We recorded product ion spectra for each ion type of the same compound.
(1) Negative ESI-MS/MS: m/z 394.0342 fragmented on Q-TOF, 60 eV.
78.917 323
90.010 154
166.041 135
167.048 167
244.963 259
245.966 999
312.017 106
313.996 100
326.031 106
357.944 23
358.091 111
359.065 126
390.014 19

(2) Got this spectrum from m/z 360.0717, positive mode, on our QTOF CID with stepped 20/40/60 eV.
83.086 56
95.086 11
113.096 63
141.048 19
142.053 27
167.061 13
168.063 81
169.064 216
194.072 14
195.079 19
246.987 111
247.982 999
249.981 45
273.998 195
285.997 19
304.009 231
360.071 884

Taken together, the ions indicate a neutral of 359.0648 from 394.0342 as [M+Cl]-; 359.0644 from 360.0717 as [M+H]+.
formula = C17H18BrN3O
fragments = from the [M+Cl]- precursor, 359.065 C17H18BrN3O-; 245.966 C10H5BrN3-; 166.041 C10H4N3-; 78.917 Br-
smiles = CC1(C)CC(Nc2c(C#N)cnc3c(Br)cccc23)CCO1
name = 8-bromo-4-[(2,2-dimethyloxan-4-yl)amino]quinoline-3-carbonitrile
